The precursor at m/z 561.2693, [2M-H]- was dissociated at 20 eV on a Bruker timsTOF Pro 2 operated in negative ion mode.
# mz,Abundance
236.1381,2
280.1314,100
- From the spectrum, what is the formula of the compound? C13H19N3O4
